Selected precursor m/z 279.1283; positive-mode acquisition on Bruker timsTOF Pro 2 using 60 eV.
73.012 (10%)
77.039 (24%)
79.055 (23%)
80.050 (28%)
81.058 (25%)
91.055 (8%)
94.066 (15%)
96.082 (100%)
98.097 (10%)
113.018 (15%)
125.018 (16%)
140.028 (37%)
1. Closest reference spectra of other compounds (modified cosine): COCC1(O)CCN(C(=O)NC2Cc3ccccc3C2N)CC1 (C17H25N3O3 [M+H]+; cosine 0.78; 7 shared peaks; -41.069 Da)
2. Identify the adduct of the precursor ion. [M+H]+
3. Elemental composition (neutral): C13H18N4OS
4. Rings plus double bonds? 7
5. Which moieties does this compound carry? secondary amine; thiazole
6. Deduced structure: Cc1cnc(-c2noc(CC3CCCNCC3)n2)s1
